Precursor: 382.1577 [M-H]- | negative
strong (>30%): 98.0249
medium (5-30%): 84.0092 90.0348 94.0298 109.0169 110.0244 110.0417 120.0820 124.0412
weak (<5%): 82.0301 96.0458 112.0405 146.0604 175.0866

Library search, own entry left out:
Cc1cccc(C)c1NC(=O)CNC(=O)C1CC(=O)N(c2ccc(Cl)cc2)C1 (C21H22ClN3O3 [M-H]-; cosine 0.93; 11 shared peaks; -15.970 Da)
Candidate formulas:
C21H22FN3O3 (+1.2 ppm), C18H29ClF3NS (-3.0 ppm), C19H21F4N3O (+7.6 ppm); 83 CHNOPSFCl formulas within 10 ppm
Which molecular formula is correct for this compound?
C21H22FN3O3
Annotated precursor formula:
C21H21FN3O3-
Product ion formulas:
120.0820 C8H10N-; 110.0417 C6H5FN-; 98.0249 C4H4NO2-; 94.0298 C5H4NO-; 84.0092 C3H2NO2-
Name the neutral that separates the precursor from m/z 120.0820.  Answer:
C13H11FN2O3
Inferred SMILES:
Cc1cccc(NC(=O)CNC(=O)C2CC(=O)N(c3ccccc3F)C2)c1C
Which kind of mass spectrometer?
Bruker timsTOF Pro 2
Which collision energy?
60 eV
Collision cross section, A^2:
189.6
